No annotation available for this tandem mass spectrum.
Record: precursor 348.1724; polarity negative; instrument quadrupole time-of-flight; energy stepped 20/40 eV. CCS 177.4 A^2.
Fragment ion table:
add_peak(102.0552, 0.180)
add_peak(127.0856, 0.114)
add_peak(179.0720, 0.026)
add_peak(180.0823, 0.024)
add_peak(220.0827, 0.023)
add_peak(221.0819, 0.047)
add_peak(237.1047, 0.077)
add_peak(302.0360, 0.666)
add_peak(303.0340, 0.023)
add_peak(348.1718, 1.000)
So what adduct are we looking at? [M-H]-
What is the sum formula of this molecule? C21H23N3O2
Deduced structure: NC(=O)C1CCN(C(=O)CNc2ccc3c(c2)Cc2ccccc2-3)CC1
Name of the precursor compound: 1-{2-[(9H-fluoren-2-yl)amino]acetyl}piperidine-4-carboxamide
